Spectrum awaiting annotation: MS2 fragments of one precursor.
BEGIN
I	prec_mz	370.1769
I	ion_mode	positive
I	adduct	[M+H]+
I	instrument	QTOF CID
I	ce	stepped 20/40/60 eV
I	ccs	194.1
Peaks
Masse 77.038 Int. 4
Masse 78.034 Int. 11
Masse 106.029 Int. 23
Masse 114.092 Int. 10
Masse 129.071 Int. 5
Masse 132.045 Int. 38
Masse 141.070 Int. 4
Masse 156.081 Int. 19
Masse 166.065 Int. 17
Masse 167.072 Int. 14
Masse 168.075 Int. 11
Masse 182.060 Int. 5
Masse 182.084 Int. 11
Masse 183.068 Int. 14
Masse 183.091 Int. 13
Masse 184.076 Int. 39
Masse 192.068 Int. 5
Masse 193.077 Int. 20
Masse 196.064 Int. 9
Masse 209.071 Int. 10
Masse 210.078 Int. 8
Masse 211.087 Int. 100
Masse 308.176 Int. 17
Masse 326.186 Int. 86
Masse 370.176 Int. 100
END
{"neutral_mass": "369.1689", "precursor_ion": "C20H24N3O4+", "formula": "C20H23N3O4", "groups": "carboxylic acid; amide; alcohol; tertiary amine; benzene ring; pyridine; piperidine", "smiles": "O=C(Nc1cccc(CN2CCC(CO)CC2)c1)c1ccc(C(=O)O)nc1"}
